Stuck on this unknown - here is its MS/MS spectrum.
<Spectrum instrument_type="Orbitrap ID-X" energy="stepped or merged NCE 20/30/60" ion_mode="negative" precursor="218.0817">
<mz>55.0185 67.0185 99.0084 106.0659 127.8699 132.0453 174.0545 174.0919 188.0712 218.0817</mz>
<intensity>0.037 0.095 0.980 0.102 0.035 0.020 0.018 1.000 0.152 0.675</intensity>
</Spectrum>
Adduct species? [M-H]-. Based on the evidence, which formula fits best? C12H13NO3. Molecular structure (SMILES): N1(c2ccccc2C)CC(C(=O)O)CC1=O.
